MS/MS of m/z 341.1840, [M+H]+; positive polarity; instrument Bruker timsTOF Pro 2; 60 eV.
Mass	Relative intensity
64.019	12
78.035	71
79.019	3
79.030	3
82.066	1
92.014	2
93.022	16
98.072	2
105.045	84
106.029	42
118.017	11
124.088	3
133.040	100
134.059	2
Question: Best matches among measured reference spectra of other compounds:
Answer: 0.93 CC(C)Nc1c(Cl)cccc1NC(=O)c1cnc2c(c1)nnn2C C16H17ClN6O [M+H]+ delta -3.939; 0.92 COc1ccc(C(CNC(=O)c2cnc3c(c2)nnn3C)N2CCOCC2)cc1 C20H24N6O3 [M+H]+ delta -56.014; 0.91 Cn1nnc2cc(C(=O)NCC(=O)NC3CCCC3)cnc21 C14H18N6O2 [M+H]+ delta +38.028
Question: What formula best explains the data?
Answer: C16H20N8O
Question: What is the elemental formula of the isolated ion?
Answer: C16H21N8O+
Question: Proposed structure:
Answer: C1(c2n[nH]c(CC)n2)CCN(C(=O)c2cnc3c(c2)nnn3C)CC1
